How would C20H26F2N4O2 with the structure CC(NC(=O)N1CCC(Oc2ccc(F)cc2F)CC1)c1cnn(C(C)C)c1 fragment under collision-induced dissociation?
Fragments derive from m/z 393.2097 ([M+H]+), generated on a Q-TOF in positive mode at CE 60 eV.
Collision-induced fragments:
69.0457 , 12 C3H5N2+
70.0297 , 8 C3H4NO+
84.0817 , 5 C5H10N+
95.0613 , 100
137.1081 , 7
138.0670 , 27
143.0309 , 8 C7H5F2O+
CCS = 199.0
